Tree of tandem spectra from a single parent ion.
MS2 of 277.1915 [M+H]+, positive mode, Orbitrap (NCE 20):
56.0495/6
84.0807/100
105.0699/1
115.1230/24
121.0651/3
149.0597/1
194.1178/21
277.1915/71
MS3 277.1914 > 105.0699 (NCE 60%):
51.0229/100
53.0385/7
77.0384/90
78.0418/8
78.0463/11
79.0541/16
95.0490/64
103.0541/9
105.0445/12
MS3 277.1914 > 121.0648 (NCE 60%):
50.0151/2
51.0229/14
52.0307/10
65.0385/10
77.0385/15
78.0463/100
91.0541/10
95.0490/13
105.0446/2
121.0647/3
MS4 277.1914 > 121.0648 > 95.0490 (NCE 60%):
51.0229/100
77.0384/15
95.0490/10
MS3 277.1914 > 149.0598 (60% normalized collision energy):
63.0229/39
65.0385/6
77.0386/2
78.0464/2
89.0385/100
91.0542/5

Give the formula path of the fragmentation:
C16H25N2O2+ -(C8H16N2O2)-> C8H9+
C16H25N2O2+ -(C8H16N2O)-> C8H9O+ -(C2H2)-> C6H7O+
C16H25N2O2+ -(C7H16N2)-> C9H9O2+
Question: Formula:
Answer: C16H24N2O2
Question: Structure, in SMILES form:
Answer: COc1ccc(CCC(=O)N(C)C2CCNCC2)cc1
